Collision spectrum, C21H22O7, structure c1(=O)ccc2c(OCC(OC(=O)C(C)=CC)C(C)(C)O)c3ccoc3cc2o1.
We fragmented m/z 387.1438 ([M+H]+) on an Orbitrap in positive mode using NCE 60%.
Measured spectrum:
55.0540	1.000
57.0697	0.022
83.0488	0.453
101.0592	0.025
